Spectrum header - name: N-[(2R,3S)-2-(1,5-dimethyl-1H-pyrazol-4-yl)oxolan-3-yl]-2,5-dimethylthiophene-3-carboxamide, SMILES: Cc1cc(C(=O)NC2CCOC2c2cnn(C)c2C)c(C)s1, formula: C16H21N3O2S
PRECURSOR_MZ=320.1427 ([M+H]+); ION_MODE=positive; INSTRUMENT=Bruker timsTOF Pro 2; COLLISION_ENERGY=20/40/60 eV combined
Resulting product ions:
67.055 3
77.039 5
78.046 3
111.027 13
139.022 100
141.019 6
164.119 11
224.074 9
320.143 3
CCS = 181.4
